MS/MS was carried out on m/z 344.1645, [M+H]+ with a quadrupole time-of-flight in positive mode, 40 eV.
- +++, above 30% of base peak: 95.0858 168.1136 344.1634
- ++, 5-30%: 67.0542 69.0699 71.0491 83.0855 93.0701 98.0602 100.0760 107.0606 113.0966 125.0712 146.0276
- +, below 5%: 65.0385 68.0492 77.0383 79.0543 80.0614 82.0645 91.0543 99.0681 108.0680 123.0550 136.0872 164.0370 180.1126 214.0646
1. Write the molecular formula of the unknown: C15H25N3O4S
2. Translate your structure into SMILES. CC1CC(CS(=O)(=O)N2CCOC(Cn3cccn3)C2)CCO1
